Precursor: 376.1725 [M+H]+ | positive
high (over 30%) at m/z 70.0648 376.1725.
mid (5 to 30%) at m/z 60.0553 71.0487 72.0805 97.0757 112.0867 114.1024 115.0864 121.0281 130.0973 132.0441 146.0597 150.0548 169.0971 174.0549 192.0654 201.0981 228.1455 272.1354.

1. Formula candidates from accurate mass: C16H21N7O4 (-0.7 ppm), C16H26F5NOS (-0.8 ppm), C13H25ClF3N5O2 (+0.9 ppm), C21H23F2NO3 (+1.7 ppm), C15H25N3O8 (+2.8 ppm); 37 CHNOPSFCl formulas within 5 ppm
2. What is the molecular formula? C16H21N7O4
3. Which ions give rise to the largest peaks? 112.0867 C5H10N3+, 72.0805 C4H10N+, 70.0648 C4H8N+
4. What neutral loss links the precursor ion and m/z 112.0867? C11H12N4O4
5. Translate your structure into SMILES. NC(N)=NCCCC(NC(=O)CCn1nnc2ccccc2c1=O)C(=O)O
6. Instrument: Orbitrap ID-X
7. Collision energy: merged NCE 20/30/60
